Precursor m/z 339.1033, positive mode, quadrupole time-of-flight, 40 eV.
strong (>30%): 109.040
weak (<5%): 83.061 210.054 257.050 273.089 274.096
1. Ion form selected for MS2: [M+H]+
2. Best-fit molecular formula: C16H14N6OS
3. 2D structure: CSc1nn(-c2ccccc2)c(NC(=O)c2ccnn2C)c1C#N
4. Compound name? N-[4-cyano-3-(methylsulfanyl)-1-phenyl-1H-pyrazol-5-yl]-1-methyl-1H-pyrazole-5-carboxamide
